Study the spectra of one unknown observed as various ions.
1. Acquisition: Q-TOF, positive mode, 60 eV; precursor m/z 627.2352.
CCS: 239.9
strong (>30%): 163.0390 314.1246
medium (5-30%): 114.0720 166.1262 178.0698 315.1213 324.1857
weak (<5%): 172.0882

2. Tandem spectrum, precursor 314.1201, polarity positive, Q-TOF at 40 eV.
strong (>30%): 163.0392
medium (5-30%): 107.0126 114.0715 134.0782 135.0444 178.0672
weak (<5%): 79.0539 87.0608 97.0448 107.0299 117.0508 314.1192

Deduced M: 313.1140 from 627.2352 as [2M+H]+; 313.1128 from 314.1201 as [M+H]+.
{"formula": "C15H17F2NO4", "fragments": "from the [M+H]+ precursor, 178.0672 C7H10F2NO2+; 163.0392 C9H7O3+; 135.0444 C8H7O2+; 114.0715 C6H9FN+; 107.0126 C6H3O2+", "smiles": "O=C(c1ccc2c(c1)OCCO2)N1CCC(O)(C(F)F)CC1", "name": "4-(difluoromethyl)-1-(2,3-dihydro-1,4-benzodioxine-6-carbonyl)piperidin-4-ol"}
